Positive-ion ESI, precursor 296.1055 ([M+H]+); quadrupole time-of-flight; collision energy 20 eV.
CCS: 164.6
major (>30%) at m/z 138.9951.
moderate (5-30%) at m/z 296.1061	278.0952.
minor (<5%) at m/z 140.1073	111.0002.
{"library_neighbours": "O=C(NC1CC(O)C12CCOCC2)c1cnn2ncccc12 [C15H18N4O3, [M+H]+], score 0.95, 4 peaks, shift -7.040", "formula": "C15H18ClNO3", "fragments": "278.0952 C15H17ClNO2+; 138.9951 C7H4ClO+", "neutral_losses": "H2O (water) to 278.0952", "smiles": "O=C(O)CCC1CCCN(C(=O)c2ccc(Cl)cc2)C1", "name": "3-[1-(4-chlorobenzoyl)piperidin-3-yl]propanoic acid"}
